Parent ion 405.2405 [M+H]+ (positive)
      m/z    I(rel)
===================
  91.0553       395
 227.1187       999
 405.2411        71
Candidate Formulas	C21H37ClO5 (+0.7 ppm), C23H28N6O (+1.9 ppm), C19H33F5O3 (-4.4 ppm), C15H29FN8O4 (+9.0 ppm); 66 CHNOPSFCl formulas within 10 ppm
Formula	C23H28N6O
Fragments	227.1187 C14H15N2O+; 91.0553 C7H7+
Rdbe	13
Groups	amide; benzene ring; piperidine; pyrazole; pyrimidine
Smiles	CC(C)c1c(C(=O)NC2CCN(c3ncccn3)CC2)cnn1Cc1ccccc1
Instrument	Bruker timsTOF Pro 2
Collision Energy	stepped 20/40/60 eV
Ccs	201.7
